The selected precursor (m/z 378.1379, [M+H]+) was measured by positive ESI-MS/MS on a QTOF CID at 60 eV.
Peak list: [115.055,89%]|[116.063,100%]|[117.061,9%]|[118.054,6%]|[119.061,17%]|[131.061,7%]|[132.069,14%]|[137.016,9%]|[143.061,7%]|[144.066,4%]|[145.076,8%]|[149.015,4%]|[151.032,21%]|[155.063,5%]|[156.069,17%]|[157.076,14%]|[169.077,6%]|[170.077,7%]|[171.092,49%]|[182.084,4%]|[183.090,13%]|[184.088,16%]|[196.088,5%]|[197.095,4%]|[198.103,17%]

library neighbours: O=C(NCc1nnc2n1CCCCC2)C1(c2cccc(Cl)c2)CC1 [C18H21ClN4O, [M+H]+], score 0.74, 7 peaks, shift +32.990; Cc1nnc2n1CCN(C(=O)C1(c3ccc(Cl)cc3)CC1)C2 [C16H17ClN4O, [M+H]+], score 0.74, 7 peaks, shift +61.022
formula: C22H20ClN3O
fragments: 171.092 C11H11N2+; 151.032 C9H8Cl+; 119.061 C7H7N2+; 116.063 C9H8+; 115.055 C9H7+
rdbe: 14
groups: amide; benzene ring; pyridine; aryl chloride
smiles: O=C(N1CC=C(c2ccnc3[nH]ccc23)CC1)C1(c2cccc(Cl)c2)CC1
